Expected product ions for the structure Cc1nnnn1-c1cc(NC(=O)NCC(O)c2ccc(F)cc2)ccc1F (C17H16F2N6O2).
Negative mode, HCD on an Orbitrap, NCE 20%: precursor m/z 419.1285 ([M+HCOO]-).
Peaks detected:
High (> 30 %) at m/z 180.046.
Mid (5–30 %) at m/z 192.069 [C8H7FN5-] 373.123 [C17H15F2N6O2-].
Low (≤ 5 %) at m/z 41.998 [CNO-].
